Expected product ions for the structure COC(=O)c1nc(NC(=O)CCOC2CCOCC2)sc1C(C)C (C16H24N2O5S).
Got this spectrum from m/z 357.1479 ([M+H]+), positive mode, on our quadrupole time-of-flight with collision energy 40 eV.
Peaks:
HIGH: 83.0498, 141.0485, 169.0434, 181.0435
MID: 85.0657, 153.0485, 167.0281, 171.0591, 195.0227, 201.0696, 223.0539, 225.0702, 241.0651, 253.0647
LOW: 67.0551, 99.0268, 183.0592, 213.0704, 255.0804
Collision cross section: 182.0
